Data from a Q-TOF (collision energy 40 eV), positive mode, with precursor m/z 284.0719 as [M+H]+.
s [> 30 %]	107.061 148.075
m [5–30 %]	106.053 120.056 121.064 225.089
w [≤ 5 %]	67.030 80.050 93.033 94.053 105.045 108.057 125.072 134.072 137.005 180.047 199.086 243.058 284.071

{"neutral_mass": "283.0640", "fragments": "180.047 C7H8N4S+; 148.075 C7H8N4+", "formula": "C12H9N7S", "rdbe": "12", "groups": "nitrile, pyrimidine", "smiles": "n1ccnc(C#N)c1Sc1nc2nc(C)cc(C)n2n1"}
